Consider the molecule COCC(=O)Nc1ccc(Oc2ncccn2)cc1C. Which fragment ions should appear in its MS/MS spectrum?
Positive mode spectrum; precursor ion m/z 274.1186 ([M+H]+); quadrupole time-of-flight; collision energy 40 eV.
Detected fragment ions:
91.055 53 C7H7+
106.066 21 C7H8N+
117.057 25 C8H7N+
118.065 84 C8H8N+
119.073 34 C8H9N+
120.081 27 C8H10N+
144.077 41
146.060 36 C9H8NO+
147.067 24 C9H9NO+
157.076 20 C10H9N2+
158.083 27
159.092 29 C10H11N2+
169.076 18 C11H9N2+
171.090 100
173.096 31
184.064 17 C11H8N2O+
185.071 23 C11H9N2O+
201.090 21
214.099 51 C12H12N3O+
Collision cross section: 171.4
